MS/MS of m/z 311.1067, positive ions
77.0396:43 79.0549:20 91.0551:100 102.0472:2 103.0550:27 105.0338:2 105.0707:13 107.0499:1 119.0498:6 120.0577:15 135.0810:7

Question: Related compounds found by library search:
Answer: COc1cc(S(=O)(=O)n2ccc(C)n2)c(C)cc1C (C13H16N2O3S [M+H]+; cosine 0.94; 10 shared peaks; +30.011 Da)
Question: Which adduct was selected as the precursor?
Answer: [M+H]+
Question: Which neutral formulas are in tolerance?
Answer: C12H12F2N6O2 (+1.4 ppm), C14H18N2O4S (+2.2 ppm), C9H18F4N2O3S (+6.4 ppm), C14H15FN2O5 (+9.4 ppm); 54 CHNOPSFCl formulas within 10 ppm
Question: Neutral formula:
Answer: C14H18N2O4S
Question: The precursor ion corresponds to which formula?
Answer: C14H19N2O4S+
Question: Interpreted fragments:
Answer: 135.0810 C9H11O+; 120.0577 C8H8O+; 119.0498 C8H7O+; 105.0707 C8H9+; 103.0550 C8H7+; 91.0551 C7H7+; 77.0396 C6H5+
Question: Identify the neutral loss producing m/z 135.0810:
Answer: C5H8N2O3S
Question: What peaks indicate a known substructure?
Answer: 77.0396 = phenyl
Question: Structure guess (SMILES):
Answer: COc1c(C)cc(C)cc1S(=O)(=O)Nc1c(C)noc1C
Question: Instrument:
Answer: Bruker timsTOF Pro 2
Question: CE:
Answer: 60 eV
Question: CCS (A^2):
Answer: 170.9
